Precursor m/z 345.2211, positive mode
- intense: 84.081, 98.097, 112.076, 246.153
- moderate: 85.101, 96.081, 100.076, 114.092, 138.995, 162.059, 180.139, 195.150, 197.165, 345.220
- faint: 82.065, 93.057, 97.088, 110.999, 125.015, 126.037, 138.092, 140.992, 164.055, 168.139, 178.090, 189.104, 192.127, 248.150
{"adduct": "[M+H]+", "candidate_formulas": "C17H32N2O3S (+1.3 ppm), C17H30ClFN4 (-1.4 ppm), C20H28F4 (+3.2 ppm), C19H33ClO3 (+5.8 ppm), C18H33O4P (+6.3 ppm); 24 CHNOPSFCl formulas within 10 ppm", "formula": "C17H32N2O3S", "rdbe": "3", "smiles": "C1CN(S(=O)(=O)CCC(C)(C)C)CCC1CN1CCCCC1=O", "instrument": "Bruker timsTOF Pro 2", "collision_energy": "40 eV", "ccs": "184.7"}
